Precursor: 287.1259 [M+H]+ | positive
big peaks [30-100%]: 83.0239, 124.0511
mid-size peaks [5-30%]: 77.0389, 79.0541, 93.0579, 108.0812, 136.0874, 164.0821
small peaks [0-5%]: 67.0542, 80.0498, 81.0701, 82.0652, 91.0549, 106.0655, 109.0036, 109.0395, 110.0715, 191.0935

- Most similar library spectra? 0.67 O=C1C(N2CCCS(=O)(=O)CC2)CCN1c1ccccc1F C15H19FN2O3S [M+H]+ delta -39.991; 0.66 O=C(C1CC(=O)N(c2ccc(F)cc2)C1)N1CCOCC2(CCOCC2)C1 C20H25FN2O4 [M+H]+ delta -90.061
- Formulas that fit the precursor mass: C12H18F4O3 (-2.0 ppm), C13H14N6O2 (+2.8 ppm), C10H24ClN2O3P (-9.4 ppm), C12H21F3O2S (-9.8 ppm); 35 CHNOPSFCl formulas within 10 ppm
- So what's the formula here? C13H14N6O2
- The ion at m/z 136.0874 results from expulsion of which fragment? C6H5N3O2
- Proposed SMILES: Cc1nc(-c2noc(C3CCc4nnn(C)c4C3)n2)co1
- What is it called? 1-methyl-6-[3-(2-methyl-1,3-oxazol-4-yl)-1,2,4-oxadiazol-5-yl]-4,5,6,7-tetrahydro-1H-1,2,3-benzotriazole
- MS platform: Bruker timsTOF Pro 2
- Collision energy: 40 eV
- CCS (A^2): 165.0
